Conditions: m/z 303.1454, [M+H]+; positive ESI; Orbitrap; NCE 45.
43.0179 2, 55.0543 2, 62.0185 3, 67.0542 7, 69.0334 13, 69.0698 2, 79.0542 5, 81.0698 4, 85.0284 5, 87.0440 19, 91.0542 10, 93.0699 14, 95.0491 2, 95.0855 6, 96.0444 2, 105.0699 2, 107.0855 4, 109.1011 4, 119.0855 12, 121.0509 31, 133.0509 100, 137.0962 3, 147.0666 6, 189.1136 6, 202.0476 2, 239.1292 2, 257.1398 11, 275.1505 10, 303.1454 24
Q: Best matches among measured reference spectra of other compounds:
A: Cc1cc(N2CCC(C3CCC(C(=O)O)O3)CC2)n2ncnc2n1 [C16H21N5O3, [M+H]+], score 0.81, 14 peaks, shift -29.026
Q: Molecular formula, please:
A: C15H18N4O3
Q: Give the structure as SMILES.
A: N#Cc1cncnc1N1CCC(C2CCC(C(=O)O)O2)CC1
